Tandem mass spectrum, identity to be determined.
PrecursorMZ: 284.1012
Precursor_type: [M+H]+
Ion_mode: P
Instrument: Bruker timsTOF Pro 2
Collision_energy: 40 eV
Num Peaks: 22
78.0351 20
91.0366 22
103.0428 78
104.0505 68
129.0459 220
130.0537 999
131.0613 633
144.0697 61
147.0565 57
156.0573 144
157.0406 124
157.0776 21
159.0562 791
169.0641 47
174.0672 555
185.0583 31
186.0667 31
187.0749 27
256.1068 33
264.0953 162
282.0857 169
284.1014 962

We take [M+H]+, so the intact neutral weighs 284.1012 - 1.0073 = 283.0939 Da.
Formula: C13H12F3N3O, +2.4 ppm, RDBE 8 (one of 30 candidates at 10 ppm).
Reading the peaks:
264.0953 C13H12F2N3O+, loss of hydrogen fluoride (FH)
256.1068 C12H13F3N3+, loss of carbon monoxide (CO)
174.0672 C9H8N3O+, loss of C4H5F3
159.0562 C9H7N2O+, loss of C4H6F3N
157.0406 C9H5N2O+, loss of C4H8F3N
Interpreted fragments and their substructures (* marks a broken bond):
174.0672 *NC(=O)c1ccnc2ccncc12
159.0562 *C(=O)c1ccnc2ccncc12
157.0406 *C(=O)c1ccnc2ccncc12
Everything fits N-(4,4,4-trifluorobutyl)-1,6-naphthyridine-4-carboxamide, C13H12F3N3O, SMILES O=C(NCCCC(F)(F)F)c1ccnc2ccncc12.
